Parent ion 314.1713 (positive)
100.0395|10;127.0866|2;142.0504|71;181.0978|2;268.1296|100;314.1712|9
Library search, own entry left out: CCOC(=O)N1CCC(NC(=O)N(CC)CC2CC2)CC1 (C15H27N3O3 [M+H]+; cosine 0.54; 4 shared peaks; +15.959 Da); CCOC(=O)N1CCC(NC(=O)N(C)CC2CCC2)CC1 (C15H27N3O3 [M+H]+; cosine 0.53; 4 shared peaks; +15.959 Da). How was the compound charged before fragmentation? [M+H]+. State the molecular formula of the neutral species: C14H23N3O5. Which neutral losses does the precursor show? C2H6O (ethanol) to 268.1296. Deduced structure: CCOC(=O)NC1CCCN(C(=O)CCN2CCOC2=O)C1. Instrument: Bruker timsTOF Pro 2. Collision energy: 20 eV. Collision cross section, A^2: 164.6.
